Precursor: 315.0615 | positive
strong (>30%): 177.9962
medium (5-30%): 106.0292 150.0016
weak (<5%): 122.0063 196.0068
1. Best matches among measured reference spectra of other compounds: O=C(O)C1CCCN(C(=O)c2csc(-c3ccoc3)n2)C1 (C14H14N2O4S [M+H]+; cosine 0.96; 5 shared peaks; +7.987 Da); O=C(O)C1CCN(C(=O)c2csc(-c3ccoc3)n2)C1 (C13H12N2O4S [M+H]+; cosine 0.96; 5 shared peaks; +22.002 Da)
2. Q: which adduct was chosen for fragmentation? [M+H]+
3. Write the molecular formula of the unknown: C13H12F2N2O3S
4. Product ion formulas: 177.9962 C8H4NO2S+, 122.0063 C6H4NS+
5. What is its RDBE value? 8
6. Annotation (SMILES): O=C(c1csc(-c2ccoc2)n1)N1CCOC(C(F)F)C1
7. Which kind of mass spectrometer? Bruker timsTOF Pro 2
8. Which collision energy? 40 eV
9. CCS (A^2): 163.4
